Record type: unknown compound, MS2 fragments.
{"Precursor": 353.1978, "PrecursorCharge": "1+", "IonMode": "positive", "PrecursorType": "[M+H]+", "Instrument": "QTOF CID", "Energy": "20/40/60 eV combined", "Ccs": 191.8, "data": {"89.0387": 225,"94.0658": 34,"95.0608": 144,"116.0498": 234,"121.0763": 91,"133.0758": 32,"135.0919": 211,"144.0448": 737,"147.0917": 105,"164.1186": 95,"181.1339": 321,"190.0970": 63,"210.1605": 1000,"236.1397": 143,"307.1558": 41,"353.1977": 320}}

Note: [M+H]+ assumed; M = 353.1978 - 1.0073 = 352.1905 Da.
The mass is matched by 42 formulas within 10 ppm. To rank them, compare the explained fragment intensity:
C20H24N4O2 +1.7 ppm, 96%
C17H25FN4O3 -1.5 ppm, 95%
C17H28N4O2S -7.9 ppm, 95%
C13H21FN10O +6.1 ppm, 93%
C11H26FN8O2P +1.4 ppm, 84%
Chosen: C20H24N4O2. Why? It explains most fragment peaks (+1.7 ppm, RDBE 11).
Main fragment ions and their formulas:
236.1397 C12H18N3O2+, loss of C8H7N
210.1605 C11H20N3O+, loss of C9H5NO
181.1339 C10H17N2O+, loss of C10H8N2O
144.0448 C9H6NO+, loss of C11H19N3O
135.0919 C8H11N2+, loss of C12H14N2O2
116.0498 C8H6N+, loss of C12H19N3O2
95.0608 C5H7N2+, loss of C15H18N2O2
Fragment-to-structure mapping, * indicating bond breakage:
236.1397 *C(=O)N1CC(COCC)C(c2cnn(C)c2)C1
210.1605 *N1CC(COCC)C(c2cnn(C)c2)C1
144.0448 *C(=O)c1cc2ccccc2[nH]1
116.0498 *c1cc2ccccc2[nH]1
The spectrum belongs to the C20H24N4O2 compound CCOCC1CN(C(=O)c2cc3ccccc3[nH]2)CC1c1cnn(C)c1.
Spatial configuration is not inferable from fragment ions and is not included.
